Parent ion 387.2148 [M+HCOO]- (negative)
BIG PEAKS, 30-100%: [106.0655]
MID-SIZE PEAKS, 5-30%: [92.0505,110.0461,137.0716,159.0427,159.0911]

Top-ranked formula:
C18H26N6O
Which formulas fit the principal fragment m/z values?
159.0911 C10H11N2-; 137.0716 C7H9N2O-; 110.0461 C3H4N5-; 106.0655 C7H8N-; 92.0505 C6H6N-
RDBE:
9
Enter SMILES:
CC(C(=O)N1CCN(c2ccccc2)CC1)n1nnnc1C(C)(C)C
Which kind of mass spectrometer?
Bruker timsTOF Pro 2
Collision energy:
60 eV
CCS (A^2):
195.9
